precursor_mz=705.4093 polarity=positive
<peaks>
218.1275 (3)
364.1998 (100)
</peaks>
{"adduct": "[2M+Na]+", "formula": "C20H27N3O2", "fragments": "364.1998 C20H27N3NaO2+, 218.1275 C10H17N3NaO+", "rdbe": "9", "smiles": "CCC(CC)n1nc(C(=O)NC2CCCOc3ccccc32)cc1C", "instrument": "Bruker timsTOF Pro 2", "collision_energy": "60 eV", "ccs": "276.4"}
